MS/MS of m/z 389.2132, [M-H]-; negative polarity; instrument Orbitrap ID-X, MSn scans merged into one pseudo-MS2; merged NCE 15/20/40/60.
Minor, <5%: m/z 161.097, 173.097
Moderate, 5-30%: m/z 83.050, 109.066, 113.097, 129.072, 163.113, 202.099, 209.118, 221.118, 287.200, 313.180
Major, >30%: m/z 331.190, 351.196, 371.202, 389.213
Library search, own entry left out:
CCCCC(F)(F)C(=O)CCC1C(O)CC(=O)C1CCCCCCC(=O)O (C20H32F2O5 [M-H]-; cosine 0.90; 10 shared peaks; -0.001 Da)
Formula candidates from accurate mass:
C13H29F3N6O4 (+0.6 ppm), C24H32F2S (+3.1 ppm), C20H32F2O5 (-3.3 ppm), C16H28F2N6O3 (+3.5 ppm), C18H35ClN4OS (-3.9 ppm); 28 CHNOPSFCl formulas within 5 ppm
Which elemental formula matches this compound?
C20H32F2O5
Fragment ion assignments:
371.202 C20H29F2O4-; 351.196 C20H28FO4-; 331.190 C20H27O4-
Chemical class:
Fatty Acyls / Eicosanoids
Structure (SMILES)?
CCCCC(F)(F)C1(O)CCC2C(CC(=O)C2CCCCCCC(=O)O)O1
Common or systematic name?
Lubiprostone
